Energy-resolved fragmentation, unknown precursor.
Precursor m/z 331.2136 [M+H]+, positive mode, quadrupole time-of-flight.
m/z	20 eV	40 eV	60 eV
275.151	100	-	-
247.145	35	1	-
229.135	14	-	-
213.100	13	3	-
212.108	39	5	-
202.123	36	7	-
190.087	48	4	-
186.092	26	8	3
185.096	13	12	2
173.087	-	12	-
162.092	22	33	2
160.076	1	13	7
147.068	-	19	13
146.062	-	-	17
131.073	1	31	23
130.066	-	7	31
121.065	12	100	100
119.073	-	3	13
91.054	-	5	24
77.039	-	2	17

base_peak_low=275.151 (C14H19N4O2+); base_peak_high=121.065 (C8H9O+)
- Peak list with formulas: 275.151 C14H19N4O2+, 190.087 C11H12NO2+, 186.092 C12H12NO+, 162.092 C10H12NO+, 160.076 C10H10NO+, 147.068 C7H7N4+, 121.065 C8H9O+, 91.054 C7H7+
- What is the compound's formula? C18H26N4O2
- Can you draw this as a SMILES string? COc1ccc(CC(C)CNC(=O)c2cn(C(C)(C)C)nn2)cc1
